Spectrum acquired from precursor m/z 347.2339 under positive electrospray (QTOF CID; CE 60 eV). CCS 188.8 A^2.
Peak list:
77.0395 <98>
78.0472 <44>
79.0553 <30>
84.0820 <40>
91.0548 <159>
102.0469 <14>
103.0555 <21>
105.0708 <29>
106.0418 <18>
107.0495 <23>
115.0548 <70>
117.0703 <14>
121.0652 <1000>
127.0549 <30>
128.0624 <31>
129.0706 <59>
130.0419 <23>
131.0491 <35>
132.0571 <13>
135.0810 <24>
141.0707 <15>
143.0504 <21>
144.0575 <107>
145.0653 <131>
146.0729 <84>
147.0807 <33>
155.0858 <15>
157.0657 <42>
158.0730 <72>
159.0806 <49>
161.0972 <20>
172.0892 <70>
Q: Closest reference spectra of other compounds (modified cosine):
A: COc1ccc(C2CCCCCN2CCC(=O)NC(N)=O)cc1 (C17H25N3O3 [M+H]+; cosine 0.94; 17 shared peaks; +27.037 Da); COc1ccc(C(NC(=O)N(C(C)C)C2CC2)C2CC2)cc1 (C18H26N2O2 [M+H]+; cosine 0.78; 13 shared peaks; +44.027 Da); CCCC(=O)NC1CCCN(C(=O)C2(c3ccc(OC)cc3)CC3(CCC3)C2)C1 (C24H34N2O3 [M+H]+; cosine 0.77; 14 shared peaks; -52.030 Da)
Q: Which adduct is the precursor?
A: [M+H]+
Q: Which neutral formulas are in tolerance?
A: C20H30N2O3 (+2.8 ppm), C10H28F2N8O3 (+4.0 ppm), C15H28F2N6O (-7.6 ppm), C17H32ClFN4 (-9.6 ppm), C18H29F3N2O (+9.9 ppm); 20 CHNOPSFCl formulas within 10 ppm
Q: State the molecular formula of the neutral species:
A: C20H30N2O3
Q: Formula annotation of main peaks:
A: 145.0653 C10H9O+, 144.0575 C10H8O+, 121.0652 C8H9O+, 91.0548 C7H7+, 77.0395 C6H5+
Q: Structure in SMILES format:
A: C1CCCCC(c2ccc(OC)cc2)N1CC(=O)NC1CCOCC1
Q: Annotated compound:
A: 2-[2-(4-methoxyphenyl)azepan-1-yl]-N-(oxan-4-yl)acetamide
